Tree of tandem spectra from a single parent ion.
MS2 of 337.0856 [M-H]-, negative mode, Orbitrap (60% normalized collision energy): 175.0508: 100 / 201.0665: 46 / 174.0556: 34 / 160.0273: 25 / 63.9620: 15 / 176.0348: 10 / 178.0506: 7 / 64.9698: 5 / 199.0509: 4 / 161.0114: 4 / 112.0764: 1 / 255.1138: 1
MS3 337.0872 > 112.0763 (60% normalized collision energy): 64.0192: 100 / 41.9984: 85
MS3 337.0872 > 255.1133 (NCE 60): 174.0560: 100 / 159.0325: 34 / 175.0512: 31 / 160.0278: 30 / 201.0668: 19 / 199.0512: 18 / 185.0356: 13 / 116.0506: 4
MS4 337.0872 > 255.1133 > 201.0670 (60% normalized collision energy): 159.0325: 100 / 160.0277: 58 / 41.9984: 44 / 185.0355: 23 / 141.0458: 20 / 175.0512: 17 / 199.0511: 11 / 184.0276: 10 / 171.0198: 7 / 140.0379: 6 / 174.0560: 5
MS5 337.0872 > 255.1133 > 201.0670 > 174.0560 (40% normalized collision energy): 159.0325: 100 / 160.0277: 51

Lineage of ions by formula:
C15H17N2O5S- -(C9H7NO4S)-> C6H10NO-
Question: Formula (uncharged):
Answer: C15H18N2O5S
Question: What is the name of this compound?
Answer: 2-methyl-1,3-dioxo-N-[(1r,4r)-4-hydroxycyclohexyl]-2,3-dihydro-1H-isoindole-5-sulfonamide
Question: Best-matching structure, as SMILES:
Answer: CN1C(=O)c2ccc(S(=O)(=O)NC3CCC(O)CC3)cc2C1=O
